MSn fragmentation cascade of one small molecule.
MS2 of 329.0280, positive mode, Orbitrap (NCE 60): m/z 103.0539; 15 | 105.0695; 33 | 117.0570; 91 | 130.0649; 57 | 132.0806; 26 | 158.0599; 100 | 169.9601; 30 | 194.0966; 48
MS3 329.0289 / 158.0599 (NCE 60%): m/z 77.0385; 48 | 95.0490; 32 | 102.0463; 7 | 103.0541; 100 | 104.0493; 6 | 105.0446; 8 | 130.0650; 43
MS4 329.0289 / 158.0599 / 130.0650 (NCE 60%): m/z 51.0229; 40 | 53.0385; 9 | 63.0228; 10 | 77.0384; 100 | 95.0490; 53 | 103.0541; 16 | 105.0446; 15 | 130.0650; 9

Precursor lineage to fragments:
C16H14BrN2O+, minus C6H6BrN gives C10H8NO+, minus CO gives C9H8N+
1. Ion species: [M+H]+
2. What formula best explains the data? C16H13BrN2O
3. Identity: 2-(4-bromophenyl)-4-(4-methylphenyl)-2,4-dihydro-3H-pyrazol-3-one
4. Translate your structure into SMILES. Cc1ccc(C2C=NN(c3ccc(Br)cc3)C2=O)cc1
